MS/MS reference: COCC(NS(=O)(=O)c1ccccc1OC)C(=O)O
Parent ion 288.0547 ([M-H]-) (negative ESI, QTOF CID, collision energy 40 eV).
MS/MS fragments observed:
Mass | 180.012 | 156.996 | 116.050 | 171.012 | 186.023 | 77.039 | 106.041 | 93.034
I(rel) | 100 | 27 | 23 | 20 | 18 | 17 | 14 | 13
